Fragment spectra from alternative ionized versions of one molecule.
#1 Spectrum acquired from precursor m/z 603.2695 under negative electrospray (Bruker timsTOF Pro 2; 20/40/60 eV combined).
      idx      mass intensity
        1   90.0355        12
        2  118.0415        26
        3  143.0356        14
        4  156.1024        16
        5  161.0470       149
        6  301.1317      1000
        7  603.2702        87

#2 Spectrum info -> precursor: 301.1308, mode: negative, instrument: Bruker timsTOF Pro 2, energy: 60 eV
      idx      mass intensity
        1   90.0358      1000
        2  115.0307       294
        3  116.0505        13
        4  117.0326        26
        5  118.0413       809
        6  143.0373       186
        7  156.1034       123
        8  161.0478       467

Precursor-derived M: 302.1384 from 603.2695 as [2M-H]-; 302.1381 from 301.1308 as [M-H]-.
Chemical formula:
C15H18N4O3
Which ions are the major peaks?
from the [2M-H]- precursor, 301.1317 C15H17N4O3-; 161.0470 C7H5N4O-
Compound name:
2-(1H-1,2,3-benzotriazole-5-amido)-2-methylcyclohexane-1-carboxylic acid
Structure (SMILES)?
CC1(NC(=O)c2ccc3[nH]nnc3c2)CCCCC1C(=O)O
